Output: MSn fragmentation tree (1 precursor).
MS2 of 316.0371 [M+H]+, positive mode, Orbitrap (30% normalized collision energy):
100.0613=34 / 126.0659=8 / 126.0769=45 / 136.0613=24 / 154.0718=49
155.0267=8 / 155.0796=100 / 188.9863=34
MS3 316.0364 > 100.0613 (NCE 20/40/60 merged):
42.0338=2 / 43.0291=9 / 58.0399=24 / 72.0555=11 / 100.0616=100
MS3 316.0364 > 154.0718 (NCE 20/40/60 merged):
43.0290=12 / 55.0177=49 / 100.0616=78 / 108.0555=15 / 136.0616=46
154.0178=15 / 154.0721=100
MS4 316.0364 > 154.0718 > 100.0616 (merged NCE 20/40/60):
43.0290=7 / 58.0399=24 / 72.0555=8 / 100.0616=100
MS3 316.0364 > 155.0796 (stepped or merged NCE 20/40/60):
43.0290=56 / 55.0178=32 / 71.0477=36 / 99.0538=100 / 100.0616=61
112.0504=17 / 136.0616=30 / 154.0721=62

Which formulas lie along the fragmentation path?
C11H12Cl2N5O2+ -(C9H6Cl2O2)-> C2H6N5+
C11H12Cl2N5O2+ -(C6H4Cl2O)-> C5H8N5O+ -(C3H2O)-> C2H6N5+
C11H12Cl2N5O2+ -(C6H3Cl2O)-> C5H9N5O+
1. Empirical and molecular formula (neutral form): C11H11Cl2N5O2
2. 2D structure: n1nc(NC(=O)C(C)Oc2ccc(Cl)cc2Cl)nn1C
